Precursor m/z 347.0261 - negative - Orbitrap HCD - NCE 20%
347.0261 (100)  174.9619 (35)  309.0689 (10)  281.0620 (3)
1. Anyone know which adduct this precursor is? [M-H]-
2. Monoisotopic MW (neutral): 348.0335
3. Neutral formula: C16H13ClN2O3S
4. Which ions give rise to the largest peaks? 174.9619 C6H4ClO2S-
5. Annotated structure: c1ccc(C)c(-c2noc(CS(=O)(=O)c3ccc(Cl)cc3)n2)c1
